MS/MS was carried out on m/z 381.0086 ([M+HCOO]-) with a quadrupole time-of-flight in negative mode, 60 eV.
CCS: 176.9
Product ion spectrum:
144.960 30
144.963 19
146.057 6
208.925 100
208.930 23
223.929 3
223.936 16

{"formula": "C12H14Cl2N2O3S", "smiles": "CC1CN(S(=O)(=O)c2ccc(Cl)c(Cl)c2)CC1C(N)=O"}
